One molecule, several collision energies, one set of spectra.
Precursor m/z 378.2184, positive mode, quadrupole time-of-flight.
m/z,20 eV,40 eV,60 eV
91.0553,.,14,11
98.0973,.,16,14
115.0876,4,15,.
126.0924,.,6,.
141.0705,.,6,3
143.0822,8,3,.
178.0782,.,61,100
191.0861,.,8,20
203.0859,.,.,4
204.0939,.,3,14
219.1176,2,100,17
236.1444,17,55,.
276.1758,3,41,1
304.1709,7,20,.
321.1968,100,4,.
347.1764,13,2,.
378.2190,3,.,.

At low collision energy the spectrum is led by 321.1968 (C21H25N2O+); at high energy, 178.0782 (C14H10+) takes over.
What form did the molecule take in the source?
[M+H]+
Q: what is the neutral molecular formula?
C23H27N3O2
Structure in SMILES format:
CNC(=O)NC(C)(C)C(=O)NCC1CC2c3ccccc3C1c1ccccc12
